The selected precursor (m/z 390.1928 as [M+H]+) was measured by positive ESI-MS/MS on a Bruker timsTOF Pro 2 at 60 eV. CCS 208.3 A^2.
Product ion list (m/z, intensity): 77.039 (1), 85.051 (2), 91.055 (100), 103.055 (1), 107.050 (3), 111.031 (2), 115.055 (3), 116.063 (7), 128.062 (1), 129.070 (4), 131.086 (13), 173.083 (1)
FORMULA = C22H23N5O2
DIAGNOSTIC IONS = 91.055 = benzyl/tropylium
RDBE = 14
SMILES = n1cn(CC(=O)NCc2ccccc2)nc1NC(=O)C(c1ccccc1)C1CC1
